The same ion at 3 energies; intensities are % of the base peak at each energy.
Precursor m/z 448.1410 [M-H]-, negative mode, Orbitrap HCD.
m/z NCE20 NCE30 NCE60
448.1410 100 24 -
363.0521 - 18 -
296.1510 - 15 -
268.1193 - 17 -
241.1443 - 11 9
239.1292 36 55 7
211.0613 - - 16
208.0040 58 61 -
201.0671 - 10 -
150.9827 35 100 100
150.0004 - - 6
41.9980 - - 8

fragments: 296.1510 C16H18N5O-, 268.1193 C14H14N5O-, 208.0040 C10H4F2NS-
formula: C21H22F3N5OS
smiles: C12(CCN(C(=O)c3ccc(C(F)(F)F)s3)C1)Nc1cccnc1N=C2NC1CCCC1
